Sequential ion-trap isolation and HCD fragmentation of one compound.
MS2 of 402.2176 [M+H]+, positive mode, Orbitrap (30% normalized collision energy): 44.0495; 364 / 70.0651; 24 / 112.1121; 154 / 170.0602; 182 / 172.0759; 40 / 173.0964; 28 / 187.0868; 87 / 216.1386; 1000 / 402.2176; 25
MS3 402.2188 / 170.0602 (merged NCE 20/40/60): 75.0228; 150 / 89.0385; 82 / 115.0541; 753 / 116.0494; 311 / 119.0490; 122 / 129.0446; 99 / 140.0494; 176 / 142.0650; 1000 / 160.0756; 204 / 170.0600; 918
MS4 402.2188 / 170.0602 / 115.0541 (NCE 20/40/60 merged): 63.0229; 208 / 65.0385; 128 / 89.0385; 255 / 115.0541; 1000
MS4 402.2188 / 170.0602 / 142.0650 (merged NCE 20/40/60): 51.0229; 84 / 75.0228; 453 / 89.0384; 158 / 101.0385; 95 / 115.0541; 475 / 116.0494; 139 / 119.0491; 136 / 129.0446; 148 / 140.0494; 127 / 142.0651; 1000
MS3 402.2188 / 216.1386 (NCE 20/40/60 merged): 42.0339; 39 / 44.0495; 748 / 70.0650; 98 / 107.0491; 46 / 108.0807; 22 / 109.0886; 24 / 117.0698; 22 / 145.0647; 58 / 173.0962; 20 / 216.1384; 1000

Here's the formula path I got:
C25H28N3O2+, minus C14H20N2O gives C11H8NO+, minus C2HNO gives C9H7+
C25H28N3O2+, minus C14H20N2O gives C11H8NO+, minus CO gives C10H8N+
C25H28N3O2+, minus C11H10N2O gives C14H18NO+
Formula: C25H27N3O2
Smiles: c1c(C(=O)NC2CC3(CCN(C)CC3)Oc3ccccc32)c(C)nc2ccccc12
